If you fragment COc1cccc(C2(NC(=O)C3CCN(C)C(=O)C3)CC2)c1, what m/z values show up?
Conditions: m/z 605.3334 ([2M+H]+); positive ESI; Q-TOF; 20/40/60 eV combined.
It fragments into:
mass=303.171;height=100
mass=164.108;height=61
mass=242.153;height=8
mass=140.073;height=7
mass=112.075;height=6
